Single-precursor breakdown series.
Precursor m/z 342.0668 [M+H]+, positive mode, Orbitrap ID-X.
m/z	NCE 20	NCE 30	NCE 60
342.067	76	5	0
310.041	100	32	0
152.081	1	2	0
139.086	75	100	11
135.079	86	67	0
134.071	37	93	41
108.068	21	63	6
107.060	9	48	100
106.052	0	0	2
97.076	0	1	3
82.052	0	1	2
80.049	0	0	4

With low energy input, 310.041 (C13H13ClN3O2S+) is the prominent product ion; with high energy input, 107.060 (C6H7N2+) is.
Question: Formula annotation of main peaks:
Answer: 310.041 C13H13ClN3O2S+; 139.086 C7H11N2O+; 135.079 C7H9N3+; 134.071 C7H8N3+; 108.068 C6H8N2+; 107.060 C6H7N2+
Question: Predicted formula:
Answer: C14H16ClN3O3S
Question: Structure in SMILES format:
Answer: S(=O)(=O)(c1cccc(Cl)c1)N1CC(OC)(c2nccn2C)C1
